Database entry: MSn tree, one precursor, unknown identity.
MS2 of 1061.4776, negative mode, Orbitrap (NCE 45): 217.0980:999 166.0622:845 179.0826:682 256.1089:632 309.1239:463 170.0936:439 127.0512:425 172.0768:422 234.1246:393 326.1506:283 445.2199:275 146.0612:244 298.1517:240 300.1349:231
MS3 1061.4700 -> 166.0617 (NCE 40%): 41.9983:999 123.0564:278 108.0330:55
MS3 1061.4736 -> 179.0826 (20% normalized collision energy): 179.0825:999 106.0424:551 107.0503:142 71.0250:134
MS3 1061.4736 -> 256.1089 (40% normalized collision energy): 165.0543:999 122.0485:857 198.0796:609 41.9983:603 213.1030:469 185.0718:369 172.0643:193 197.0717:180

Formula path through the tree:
C54H65N10O13- -(C45H54N8O11)-> C9H11N2O2-
Question: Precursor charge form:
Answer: [M-H]-
Question: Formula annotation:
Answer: C54H66N10O13
Question: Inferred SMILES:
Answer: CC(NC(=O)C(Cc1ccccc1)NC(=O)C(CCC(N)=O)NC(=O)CNC(=O)C1CCCN1C(=O)C(Cc1ccccc1)NC(=O)C(N)Cc1ccc(O)cc1)C(=O)NC(Cc1ccccc1)C(=O)NC(CO)C(=O)O
Question: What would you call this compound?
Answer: chemerin C-terminal peptide
